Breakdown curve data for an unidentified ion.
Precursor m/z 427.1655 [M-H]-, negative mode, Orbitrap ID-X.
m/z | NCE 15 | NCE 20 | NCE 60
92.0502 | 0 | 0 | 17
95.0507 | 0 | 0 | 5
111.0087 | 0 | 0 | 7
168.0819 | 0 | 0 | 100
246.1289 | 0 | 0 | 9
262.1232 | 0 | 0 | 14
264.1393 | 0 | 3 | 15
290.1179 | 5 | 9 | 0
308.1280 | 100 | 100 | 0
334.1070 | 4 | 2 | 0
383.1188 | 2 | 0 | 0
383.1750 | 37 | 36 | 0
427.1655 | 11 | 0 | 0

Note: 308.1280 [C19H18NO3-] is the top peak at low CE, replaced by 168.0819 [C12H10N-] once the energy is high.
{"formula": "C26H24N2O4", "class": "Carbonyl compounds", "smiles": "c1ccccc1NC(=O)Nc1ccc(-c2ccc(C(=O)C3CCCC3C(=O)O)cc2)cc1"}
